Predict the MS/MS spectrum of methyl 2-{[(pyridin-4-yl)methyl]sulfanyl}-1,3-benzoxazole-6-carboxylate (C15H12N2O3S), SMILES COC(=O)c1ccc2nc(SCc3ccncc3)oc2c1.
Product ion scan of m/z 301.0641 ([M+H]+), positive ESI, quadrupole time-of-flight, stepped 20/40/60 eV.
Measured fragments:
(80.0497 0.34) <C5H6N+>
(92.0497 0.04) <C6H6N+>
(93.0576 0.28) <C6H7N+>
(104.0497 0.04) <C7H6N+>
(124.0219 0.60) <C6H6NS+>
(178.0505 0.29) <C9H8NO3+>
(181.0765 0.43)
(209.0713 0.17)
(237.0663 0.16)
(267.0771 0.22)
(268.0848 1.00)
(301.0651 0.37) <C15H13N2O3S+>
CCS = 177.8
